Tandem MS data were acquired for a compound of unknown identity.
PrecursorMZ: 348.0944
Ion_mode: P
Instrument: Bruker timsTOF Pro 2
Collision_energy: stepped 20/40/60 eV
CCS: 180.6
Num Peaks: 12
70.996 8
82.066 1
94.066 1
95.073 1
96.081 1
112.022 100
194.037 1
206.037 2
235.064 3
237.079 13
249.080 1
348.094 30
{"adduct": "[M+H]+", "formula": "C17H18ClN3OS", "smiles": "Cc1ncc(CN2CCC(c3nc4cc(Cl)ccc4o3)CC2)s1"}
